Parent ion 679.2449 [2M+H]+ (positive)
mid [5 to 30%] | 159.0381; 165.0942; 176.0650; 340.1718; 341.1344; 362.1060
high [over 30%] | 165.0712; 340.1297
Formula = C16H16F3N3O2
Fragments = 165.0712 C10H10FO+
Smiles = O=C(NC1CCCOc2cc(F)ccc21)c1ccn(CC(F)F)n1
Instrument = Bruker timsTOF Pro 2
Collision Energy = stepped 20/40/60 eV
Ccs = 248.9
